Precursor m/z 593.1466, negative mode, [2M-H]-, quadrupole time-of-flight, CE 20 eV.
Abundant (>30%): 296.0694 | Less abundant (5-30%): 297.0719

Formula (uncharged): C14H16ClNO4
